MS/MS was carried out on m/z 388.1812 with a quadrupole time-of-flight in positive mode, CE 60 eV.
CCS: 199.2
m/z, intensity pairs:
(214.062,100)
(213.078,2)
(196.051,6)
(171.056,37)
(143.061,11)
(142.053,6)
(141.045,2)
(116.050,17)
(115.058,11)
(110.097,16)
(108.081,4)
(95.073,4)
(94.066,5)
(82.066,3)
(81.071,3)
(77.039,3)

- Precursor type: [M+H]+
- What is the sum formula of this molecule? C19H25N5O2S
- Structure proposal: CSC1(CNC(=O)c2cc(C(N)=O)n(-c3ccccc3)n2)CCN(C)CC1
